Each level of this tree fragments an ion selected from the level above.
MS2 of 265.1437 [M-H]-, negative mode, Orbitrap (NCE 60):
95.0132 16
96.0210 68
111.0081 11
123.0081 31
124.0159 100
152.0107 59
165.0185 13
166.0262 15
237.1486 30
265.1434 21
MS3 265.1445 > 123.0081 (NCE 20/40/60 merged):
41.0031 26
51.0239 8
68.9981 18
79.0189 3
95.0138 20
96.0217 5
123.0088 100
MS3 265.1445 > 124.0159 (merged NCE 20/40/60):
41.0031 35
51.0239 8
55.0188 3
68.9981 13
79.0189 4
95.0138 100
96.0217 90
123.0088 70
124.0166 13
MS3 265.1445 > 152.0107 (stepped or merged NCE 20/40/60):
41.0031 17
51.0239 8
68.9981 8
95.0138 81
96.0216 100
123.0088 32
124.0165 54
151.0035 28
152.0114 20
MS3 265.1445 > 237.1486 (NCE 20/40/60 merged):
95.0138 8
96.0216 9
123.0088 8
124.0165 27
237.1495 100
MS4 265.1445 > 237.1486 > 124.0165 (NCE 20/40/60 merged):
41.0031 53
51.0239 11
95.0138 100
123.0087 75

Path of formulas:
C15H21O4- -(C9H18O)-> C6H3O3-
C15H21O4- -(C9H17O)-> C6H4O3-
C15H21O4- -(C8H17)-> C7H4O4-
C15H21O4- -(CO)-> C14H21O3- -(C8H17)-> C6H4O3-
formula: C15H22O4
class: Organic oxygen compounds / Organooxygen compounds
smiles: CCCCCCCCCC1=C(O)C(=O)C=C(O)C1=O
name: Homoembelin
